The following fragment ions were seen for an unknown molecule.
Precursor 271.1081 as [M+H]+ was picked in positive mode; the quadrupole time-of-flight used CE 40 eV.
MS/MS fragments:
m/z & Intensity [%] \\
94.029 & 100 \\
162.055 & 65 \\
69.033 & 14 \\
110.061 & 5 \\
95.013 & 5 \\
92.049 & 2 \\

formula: C15H14N2O3
smiles: Cc1ccn(Cc2nc(-c3ccco3)oc2C)c(=O)c1
name: 1-{[2-(furan-2-yl)-5-methyl-1,3-oxazol-4-yl]methyl}-4-methyl-1,2-dihydropyridin-2-one
